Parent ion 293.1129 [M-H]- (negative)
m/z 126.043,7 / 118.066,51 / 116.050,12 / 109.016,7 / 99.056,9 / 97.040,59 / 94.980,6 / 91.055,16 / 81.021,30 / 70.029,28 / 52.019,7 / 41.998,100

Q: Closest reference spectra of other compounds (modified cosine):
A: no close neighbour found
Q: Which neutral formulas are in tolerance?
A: C14H21ClF2O2 (+1.2 ppm), C10H14N8O3 (+4.4 ppm), C14H18N2O5 (-4.7 ppm); 14 CHNOPSFCl formulas within 5 ppm
Q: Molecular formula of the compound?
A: C14H18N2O5
Q: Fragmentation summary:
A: 118.066 C8H8N-, 97.040 C4H5N2O-, 41.998 CNO-
Q: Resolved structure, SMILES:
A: COC(=O)C(Cc1ccccc1)NC(=O)C(N)CC(=O)O
Q: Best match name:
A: aspartame
Q: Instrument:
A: Orbitrap ID-X
Q: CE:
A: NCE 60%
